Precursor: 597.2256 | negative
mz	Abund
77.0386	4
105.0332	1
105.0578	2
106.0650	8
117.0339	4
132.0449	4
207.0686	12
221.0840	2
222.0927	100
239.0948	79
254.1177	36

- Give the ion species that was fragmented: [2M-H]-
- State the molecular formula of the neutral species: C17H17NO4
- Resolved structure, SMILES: COC(C(=O)Nc1cccc(CC(=O)O)c1)c1ccccc1
- MS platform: Bruker timsTOF Pro 2
- CE: 60 eV
- CCS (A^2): 247.8
